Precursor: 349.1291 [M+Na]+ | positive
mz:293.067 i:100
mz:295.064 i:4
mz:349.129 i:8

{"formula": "C16H23ClN2O3", "precursor_ion": "C16H23ClN2NaO3+", "neutral_losses": "C4H8 (butene) to 293.067", "smiles": "CC1CN(C(=O)c2cc(Cl)cn2C)CC1C(=O)OC(C)(C)C", "name": "rac-tert-butyl (3R,4R)-1-(4-chloro-1-methyl-1H-pyrrole-2-carbonyl)-4-methylpyrrolidine-3-carboxylate", "instrument": "Bruker timsTOF Pro 2", "collision_energy": "20/40/60 eV combined", "ccs": "188.2"}
